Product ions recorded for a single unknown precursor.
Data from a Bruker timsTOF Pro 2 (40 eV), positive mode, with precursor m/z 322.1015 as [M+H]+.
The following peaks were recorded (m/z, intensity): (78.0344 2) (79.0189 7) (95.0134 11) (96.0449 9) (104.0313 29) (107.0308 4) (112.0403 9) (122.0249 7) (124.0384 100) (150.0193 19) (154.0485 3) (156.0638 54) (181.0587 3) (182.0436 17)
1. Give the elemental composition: C12H14F3N3O4
2. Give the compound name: N-[(5-carbamoylfuran-2-yl)methyl]-3-methoxy-3-(trifluoromethyl)azetidine-1-carboxamide
3. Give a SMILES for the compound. COC1(C(F)(F)F)CN(C(=O)NCc2ccc(C(N)=O)o2)C1
